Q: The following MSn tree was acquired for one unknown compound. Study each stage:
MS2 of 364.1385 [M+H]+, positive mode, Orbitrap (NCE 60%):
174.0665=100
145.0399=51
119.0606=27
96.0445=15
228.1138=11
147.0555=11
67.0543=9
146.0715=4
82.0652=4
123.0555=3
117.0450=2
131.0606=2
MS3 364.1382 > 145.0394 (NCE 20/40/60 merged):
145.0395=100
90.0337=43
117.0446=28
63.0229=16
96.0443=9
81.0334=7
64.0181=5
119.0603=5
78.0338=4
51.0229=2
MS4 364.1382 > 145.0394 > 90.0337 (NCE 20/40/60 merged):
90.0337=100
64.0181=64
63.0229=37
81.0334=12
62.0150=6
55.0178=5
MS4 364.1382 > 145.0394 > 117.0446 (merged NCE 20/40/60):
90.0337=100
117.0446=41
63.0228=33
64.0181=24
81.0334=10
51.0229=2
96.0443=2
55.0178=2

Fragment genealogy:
C17H17F3N5O+ -(C9H12F3N3)-> C8H5N2O+ -(C2HNO)-> C6H4N+
C17H17F3N5O+ -(C9H12F3N3)-> C8H5N2O+ -(CO)-> C7H5N2+
{"formula": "C17H16F3N5O", "smiles": "O=C(c1cnc2ccccn12)N1CCC(n2ccc(C(F)(F)F)n2)CC1"}
